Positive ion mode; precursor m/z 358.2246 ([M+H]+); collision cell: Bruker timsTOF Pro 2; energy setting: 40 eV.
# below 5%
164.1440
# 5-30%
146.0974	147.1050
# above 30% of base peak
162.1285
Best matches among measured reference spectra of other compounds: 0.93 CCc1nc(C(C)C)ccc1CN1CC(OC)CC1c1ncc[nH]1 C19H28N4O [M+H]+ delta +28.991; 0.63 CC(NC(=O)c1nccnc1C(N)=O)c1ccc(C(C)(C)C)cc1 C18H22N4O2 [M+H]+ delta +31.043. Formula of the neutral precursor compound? C19H27N5O2. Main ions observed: 164.1440 C11H18N+, 162.1285 C11H16N+, 147.1050 C10H13N+, 146.0974 C10H12N+. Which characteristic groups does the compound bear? tertiary amine, pyridine, pyrrolidine. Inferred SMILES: CCc1nc(C(C)C)ccc1CN1CC2COCC2(c2nnc(N)o2)C1.
